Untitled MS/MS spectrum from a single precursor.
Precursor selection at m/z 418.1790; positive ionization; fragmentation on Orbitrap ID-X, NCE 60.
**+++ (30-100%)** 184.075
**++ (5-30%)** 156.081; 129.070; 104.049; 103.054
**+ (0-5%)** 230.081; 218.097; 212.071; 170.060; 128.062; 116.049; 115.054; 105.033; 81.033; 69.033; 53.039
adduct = [M+H]+
formula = C21H27N3O4S
smiles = CCS(=O)(=O)N(C)C1CCN(C(=O)c2nc(-c3ccccc3)oc2C2CC2)CC1
